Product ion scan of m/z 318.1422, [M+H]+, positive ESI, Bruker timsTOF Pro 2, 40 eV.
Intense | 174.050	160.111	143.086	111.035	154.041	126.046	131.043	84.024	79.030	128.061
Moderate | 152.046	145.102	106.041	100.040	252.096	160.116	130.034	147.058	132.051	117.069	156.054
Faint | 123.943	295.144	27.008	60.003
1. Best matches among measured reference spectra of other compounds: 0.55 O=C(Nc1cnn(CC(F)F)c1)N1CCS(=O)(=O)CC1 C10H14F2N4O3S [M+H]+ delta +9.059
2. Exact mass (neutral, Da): 317.1340
3. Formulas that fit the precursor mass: C14H18F3N3O2 (-0.6 ppm), C11H25ClFN3O2S (+2.9 ppm), C17H17F2N3O (+3.0 ppm), C10H25FN3O3PS (+3.5 ppm), C20H16FN3 (+6.6 ppm); 38 CHNOPSFCl formulas within 10 ppm
4. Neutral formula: C17H17F2N3O
5. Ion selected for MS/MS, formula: C17H18F2N3O+
6. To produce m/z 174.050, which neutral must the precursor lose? C11H12
7. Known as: 6-(difluoromethyl)-N-[(1S)-7-methyl-1,2,3,4-tetrahydronaphthalen-1-yl]pyrimidine-4-carboxamide
8. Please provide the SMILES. c12cc(C)ccc1CCCC2NC(=O)c1cc(C(F)F)ncn1
